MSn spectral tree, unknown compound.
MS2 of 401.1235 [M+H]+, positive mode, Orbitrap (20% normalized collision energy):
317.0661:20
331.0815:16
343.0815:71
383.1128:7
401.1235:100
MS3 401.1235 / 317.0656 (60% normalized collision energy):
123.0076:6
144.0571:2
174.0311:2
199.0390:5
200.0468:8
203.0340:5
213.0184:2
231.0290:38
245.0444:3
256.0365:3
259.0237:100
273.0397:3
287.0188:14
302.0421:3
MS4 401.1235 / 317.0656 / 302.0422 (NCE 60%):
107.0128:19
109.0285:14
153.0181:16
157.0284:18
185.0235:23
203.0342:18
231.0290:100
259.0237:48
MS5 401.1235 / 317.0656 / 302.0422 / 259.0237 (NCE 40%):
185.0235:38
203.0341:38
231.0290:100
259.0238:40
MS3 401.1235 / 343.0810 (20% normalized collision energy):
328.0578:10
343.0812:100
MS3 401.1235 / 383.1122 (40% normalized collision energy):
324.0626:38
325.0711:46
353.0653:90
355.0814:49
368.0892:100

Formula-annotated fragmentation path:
C21H21O8+, minus C5H8O gives C16H13O7+, minus CH3 gives C15H10O7+, minus C2H3O gives C13H7O6+
C21H21O8+, minus C3H6O gives C18H15O7+
C21H21O8+, minus H2O gives C21H19O7+
Which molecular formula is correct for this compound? C21H20O8. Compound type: Organoheterocyclic compounds > Benzopyrans > 1-benzopyrans. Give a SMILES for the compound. COc1c2c(c(O)c3c(=O)c4c(OC)c(O)ccc4oc13)C1CCCC(C)(O2)O1.
